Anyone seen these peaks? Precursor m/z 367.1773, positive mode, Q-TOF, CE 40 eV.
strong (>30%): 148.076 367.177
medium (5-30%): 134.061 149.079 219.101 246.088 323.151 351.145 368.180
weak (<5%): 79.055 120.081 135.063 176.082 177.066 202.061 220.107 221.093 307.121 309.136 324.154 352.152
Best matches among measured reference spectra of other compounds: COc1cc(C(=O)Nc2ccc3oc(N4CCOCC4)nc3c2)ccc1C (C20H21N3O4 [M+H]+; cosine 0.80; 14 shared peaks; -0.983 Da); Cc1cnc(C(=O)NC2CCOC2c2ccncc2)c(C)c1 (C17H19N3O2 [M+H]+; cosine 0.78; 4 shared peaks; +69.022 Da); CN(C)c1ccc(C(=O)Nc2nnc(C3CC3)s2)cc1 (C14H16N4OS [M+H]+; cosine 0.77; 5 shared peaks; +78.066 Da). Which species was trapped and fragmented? [M+H]+. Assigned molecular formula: C20H22N4O3. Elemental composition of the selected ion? C20H23N4O3+. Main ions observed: 351.145 C19H19N4O3+; 323.151 C18H19N4O2+; 246.088 C12H12N3O3+; 148.076 C9H10NO+; 134.061 C8H8NO+. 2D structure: CN(C)c1ccc(C(=O)Nc2ccc3oc(N4CCOCC4)nc3c2)cc1.
